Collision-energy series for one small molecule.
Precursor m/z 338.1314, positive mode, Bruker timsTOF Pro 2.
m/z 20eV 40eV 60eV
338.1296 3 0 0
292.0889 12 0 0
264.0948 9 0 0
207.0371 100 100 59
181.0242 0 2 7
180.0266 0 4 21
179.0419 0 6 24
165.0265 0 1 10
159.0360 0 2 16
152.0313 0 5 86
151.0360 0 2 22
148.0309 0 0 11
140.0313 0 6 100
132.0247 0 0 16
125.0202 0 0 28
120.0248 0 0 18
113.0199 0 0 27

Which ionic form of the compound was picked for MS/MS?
[M+H]+
Which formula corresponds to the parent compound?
C16H17F2N3O3
SMILES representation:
CCOC(=O)C(C)N(C)C(=O)c1cnn(-c2ccc(F)cc2F)c1
